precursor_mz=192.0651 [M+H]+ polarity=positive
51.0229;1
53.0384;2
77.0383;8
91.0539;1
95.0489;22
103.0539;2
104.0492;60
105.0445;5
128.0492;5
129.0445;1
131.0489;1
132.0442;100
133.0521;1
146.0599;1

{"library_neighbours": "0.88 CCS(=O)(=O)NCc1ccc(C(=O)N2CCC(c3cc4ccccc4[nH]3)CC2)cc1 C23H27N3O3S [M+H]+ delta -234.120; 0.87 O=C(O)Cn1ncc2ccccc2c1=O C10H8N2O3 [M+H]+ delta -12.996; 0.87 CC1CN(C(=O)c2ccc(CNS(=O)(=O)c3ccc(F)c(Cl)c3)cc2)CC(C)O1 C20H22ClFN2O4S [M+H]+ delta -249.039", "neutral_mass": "191.0582", "candidate_formulas": "C8H11F2NS (-1.1 ppm), C10H9NO3 (-2.2 ppm), C5H10ClN5O (+2.3 ppm); 4 CHNOPSFCl formulas within 5 ppm", "formula": "C10H9NO3", "fragments": "132.0442 C8H6NO+, 128.0492 C9H6N+, 104.0492 C7H6N+, 77.0383 C6H5+", "diagnostic_ions": "77.0383 = phenyl", "smiles": "O=C(O)CC1NC(=O)c2ccccc21", "instrument": "Orbitrap ID-X", "collision_energy": "NCE 60%"}
